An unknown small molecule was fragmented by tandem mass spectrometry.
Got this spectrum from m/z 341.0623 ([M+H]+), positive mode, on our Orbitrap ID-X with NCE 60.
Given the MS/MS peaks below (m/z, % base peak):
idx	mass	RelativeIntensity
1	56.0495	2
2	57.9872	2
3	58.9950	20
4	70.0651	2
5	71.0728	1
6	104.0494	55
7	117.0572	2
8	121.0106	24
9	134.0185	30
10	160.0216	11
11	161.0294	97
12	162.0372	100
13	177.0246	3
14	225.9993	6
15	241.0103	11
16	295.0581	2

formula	C14H16N2O4S2
smiles	CC(C)C(NS(=O)(=O)c1cnc(-c2ccccc2)s1)C(=O)O
